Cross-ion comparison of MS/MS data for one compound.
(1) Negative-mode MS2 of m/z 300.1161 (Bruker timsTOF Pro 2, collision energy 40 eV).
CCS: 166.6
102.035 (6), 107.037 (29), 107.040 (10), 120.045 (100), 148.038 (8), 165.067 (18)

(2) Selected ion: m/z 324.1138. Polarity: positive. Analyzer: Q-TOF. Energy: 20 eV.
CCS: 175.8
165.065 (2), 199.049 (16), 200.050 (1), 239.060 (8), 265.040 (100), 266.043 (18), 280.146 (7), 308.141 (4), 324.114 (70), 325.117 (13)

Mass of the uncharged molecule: 301.1234 from 300.1161 as [M-H]-; 301.1246 from 324.1138 as [M+Na]+.
1. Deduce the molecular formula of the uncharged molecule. C13H17F2N3O3
2. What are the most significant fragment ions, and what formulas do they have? from the [M+Na]+ precursor, 265.040 C10H8F2N2NaO3+, 239.060 C9H10F2N2NaO2+
3. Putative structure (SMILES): CC(C)NC(=O)NC(=O)CNc1ccccc1OC(F)F
